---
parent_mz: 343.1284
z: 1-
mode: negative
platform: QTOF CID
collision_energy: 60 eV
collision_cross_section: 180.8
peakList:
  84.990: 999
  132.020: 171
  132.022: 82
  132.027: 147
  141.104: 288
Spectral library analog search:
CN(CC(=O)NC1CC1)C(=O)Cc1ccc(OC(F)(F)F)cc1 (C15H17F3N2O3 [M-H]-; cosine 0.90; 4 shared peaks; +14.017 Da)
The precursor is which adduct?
[M-H]-
Empirical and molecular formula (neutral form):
C16H19F3N2O3
Putative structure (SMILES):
NC(=O)CN(C(=O)Cc1ccc(OC(F)(F)F)cc1)C1CCCC1
